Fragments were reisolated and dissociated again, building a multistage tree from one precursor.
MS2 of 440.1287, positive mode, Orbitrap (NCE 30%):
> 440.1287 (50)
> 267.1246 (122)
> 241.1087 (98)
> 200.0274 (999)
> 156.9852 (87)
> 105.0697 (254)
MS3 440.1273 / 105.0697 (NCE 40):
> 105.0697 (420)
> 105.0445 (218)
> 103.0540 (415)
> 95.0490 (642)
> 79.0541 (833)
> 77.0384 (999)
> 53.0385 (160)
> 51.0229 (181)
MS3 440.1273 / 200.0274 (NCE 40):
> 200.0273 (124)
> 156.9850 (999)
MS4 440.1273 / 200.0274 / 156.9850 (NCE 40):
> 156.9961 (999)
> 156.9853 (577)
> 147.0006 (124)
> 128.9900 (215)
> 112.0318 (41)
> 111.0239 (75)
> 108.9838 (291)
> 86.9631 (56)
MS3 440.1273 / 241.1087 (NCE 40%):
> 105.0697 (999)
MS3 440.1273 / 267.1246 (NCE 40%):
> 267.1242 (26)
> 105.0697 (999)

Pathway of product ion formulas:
C22H20ClFN5O2+, minus C14H11ClFN5O2 gives C8H9+
C22H20ClFN5O2+, minus C13H12N4O gives C9H8ClFNO+, minus C2H5N gives C7H3ClFO+
C22H20ClFN5O2+, minus C9H7ClFNO gives C13H13N4O+
C22H20ClFN5O2+, minus C7H5ClFNO gives C15H15N4O+
{"adduct": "[M+H]+", "formula": "C22H19ClFN5O2", "smiles": "Cc1cccc(Cn2cnc3c(cnn3CCNC(=O)c3c(F)cccc3Cl)c2=O)c1"}
